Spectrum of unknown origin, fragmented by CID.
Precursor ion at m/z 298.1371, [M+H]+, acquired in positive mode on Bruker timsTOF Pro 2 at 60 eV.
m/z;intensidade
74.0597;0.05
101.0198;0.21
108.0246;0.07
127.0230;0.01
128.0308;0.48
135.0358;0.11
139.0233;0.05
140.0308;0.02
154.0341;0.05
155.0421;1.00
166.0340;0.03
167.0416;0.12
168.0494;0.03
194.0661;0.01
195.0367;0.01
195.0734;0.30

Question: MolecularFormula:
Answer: C14H17F2N3O2
Question: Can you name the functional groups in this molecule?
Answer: amide, benzene ring, imidazole, aryl fluoride
Question: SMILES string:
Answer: CCONC(=O)C(C(C)C)n1cnc2cc(F)c(F)cc21
